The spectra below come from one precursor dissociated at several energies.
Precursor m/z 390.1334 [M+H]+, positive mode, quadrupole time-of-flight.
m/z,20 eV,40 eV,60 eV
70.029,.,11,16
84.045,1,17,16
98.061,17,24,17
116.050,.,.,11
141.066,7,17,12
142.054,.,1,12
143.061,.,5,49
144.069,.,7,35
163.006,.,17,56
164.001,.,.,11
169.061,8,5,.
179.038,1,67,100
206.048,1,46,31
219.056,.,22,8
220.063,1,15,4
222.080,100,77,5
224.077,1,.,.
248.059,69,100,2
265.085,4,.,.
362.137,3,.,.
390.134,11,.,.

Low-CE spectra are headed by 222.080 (C11H13ClN3+); high-CE spectra are headed by 179.038 (C9H8ClN2+).
Question: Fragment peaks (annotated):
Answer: 248.059 C12H11ClN3O+; 222.080 C11H13ClN3+; 220.063 C11H11ClN3+; 206.048 C10H9ClN3+; 179.038 C9H8ClN2+; 163.006 C8H4ClN2+; 144.069 C9H8N2+; 143.061 C9H7N2+
Question: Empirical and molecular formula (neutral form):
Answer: C18H20ClN5O3
Question: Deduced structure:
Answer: CN1C(=O)CCC(NC(=O)N2CCN(c3ccc(C#N)cc3Cl)CC2)C1=O
Question: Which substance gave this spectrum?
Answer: 4-(2-chloro-4-cyanophenyl)-N-(1-methyl-2,6-dioxopiperidin-3-yl)piperazine-1-carboxamide
